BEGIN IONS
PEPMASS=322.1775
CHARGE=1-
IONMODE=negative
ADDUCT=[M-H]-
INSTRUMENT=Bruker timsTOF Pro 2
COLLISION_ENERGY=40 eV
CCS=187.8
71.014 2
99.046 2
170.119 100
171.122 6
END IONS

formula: C16H25N3O4
smiles: CC(C)c1cc(NC(=O)NC(C)C2CC(C(=O)O)C2(C)C)no1
